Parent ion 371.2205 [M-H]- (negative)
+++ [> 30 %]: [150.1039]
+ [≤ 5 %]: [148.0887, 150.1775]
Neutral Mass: 372.2274
Candidate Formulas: C19H28N6O2 (+1.1 ppm), C18H33ClN4O2 (-3.8 ppm), C11H33ClN10S (-5.7 ppm), C24H28N4 (-9.7 ppm); 44 CHNOPSFCl formulas within 10 ppm
Formula: C19H28N6O2
Groups: urea; piperidine; imidazole
Smiles: [nH]1ccnc1C1CCCN(C(=O)NC(C)c2nc(C3CCCCC3)no2)C1
Instrument: Bruker timsTOF Pro 2
Collision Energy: 40 eV
Ccs: 199.8
